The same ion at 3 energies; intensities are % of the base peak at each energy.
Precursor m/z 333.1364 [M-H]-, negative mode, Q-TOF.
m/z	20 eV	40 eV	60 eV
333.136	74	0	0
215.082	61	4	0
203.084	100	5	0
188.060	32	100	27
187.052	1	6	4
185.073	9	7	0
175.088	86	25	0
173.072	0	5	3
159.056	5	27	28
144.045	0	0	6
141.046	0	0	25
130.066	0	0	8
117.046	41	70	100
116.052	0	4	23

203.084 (C11H11N2O2-) rules the low-energy spectrum, and 117.046 (C7H5N2-) rules the high-energy one.
Fragment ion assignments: 215.082 C12H11N2O2-, 203.084 C11H11N2O2-, 188.060 C10H8N2O2-, 175.088 C10H11N2O-, 159.056 C9H7N2O-, 141.046 C9H5N2-, 117.046 C7H5N2-, 116.052 C8H6N-. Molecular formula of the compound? C19H18N4O2. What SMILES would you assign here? Cc1ccc(C(N)=O)cc1NC1CCN(c2ccc(C#N)cc2)C1=O. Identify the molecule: 3-{[1-(4-cyanophenyl)-2-oxopyrrolidin-3-yl]amino}-4-methylbenzamide.
